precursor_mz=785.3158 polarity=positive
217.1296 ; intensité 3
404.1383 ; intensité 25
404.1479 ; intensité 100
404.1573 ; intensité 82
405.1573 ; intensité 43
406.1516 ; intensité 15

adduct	[2M+Na]+
formula	C20H23N5OS
rdbe	12
instrument	Bruker timsTOF Pro 2
collision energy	20/40/60 eV combined
